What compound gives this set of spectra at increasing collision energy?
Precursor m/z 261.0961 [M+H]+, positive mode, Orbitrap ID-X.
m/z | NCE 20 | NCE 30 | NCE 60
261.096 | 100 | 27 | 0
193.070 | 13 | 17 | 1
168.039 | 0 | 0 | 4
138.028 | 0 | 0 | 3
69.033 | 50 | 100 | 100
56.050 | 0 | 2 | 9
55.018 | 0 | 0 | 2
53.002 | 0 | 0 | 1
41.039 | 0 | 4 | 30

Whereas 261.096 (C10H12F3N4O+) is the most intense fragment under gentle conditions, 69.033 (C4H5O+) prevails under harsh ones.
FRAGMENTS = 193.070 C6H8F3N4+; 69.033 C4H5O+; 41.039 C3H5+
FORMULA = C10H11F3N4O
SMILES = O=C(C1CC1)N1CCn2c(nnc2C(F)(F)F)C1
